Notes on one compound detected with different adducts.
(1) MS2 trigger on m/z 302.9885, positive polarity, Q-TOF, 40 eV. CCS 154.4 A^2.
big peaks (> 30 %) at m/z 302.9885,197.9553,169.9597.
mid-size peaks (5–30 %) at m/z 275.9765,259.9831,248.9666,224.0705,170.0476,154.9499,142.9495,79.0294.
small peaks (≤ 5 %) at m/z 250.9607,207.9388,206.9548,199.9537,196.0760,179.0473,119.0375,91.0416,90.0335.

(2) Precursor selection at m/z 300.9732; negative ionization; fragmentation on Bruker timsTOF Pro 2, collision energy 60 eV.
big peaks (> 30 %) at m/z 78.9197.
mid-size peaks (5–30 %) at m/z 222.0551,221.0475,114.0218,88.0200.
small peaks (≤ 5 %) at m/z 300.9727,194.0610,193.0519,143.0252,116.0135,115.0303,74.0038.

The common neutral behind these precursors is 301.9812 from 302.9885 as [M+H]+, 301.9805 from 300.9732 as [M-H]-.
Which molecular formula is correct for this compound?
C12H7BrN4O
Fragment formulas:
from the [M+H]+ precursor, 224.0705 C12H8N4O+, 207.9388 C8H3BrNO+, 206.9548 C8H4BrN2+, 79.0294 C4H3N2+
Please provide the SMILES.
O=c1[nH]c(-c2ccncn2)nc2ccc(Br)cc12
